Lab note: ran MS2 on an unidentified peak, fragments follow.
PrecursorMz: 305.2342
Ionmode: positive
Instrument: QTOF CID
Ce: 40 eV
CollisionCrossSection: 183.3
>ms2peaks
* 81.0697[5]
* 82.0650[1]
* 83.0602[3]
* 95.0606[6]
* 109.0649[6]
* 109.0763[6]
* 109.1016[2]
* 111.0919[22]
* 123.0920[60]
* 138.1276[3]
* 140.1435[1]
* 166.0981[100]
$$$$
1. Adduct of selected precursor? [M+H]+
2. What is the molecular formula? C17H28N4O
3. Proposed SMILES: CCc1nn(C)cc1CNC(=O)N1CC(C)C2CCCCC21
